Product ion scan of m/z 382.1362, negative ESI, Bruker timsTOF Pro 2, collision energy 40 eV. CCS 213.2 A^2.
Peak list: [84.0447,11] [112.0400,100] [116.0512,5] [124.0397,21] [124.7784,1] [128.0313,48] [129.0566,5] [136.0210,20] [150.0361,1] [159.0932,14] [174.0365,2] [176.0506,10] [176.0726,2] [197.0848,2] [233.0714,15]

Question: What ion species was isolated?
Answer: [M-H]-
Question: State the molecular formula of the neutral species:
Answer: C21H19F2N3O2
Question: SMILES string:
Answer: CN(Cc1cc2ccccc2[nH]1)C(=O)C1CC(=O)N(c2c(F)cccc2F)C1
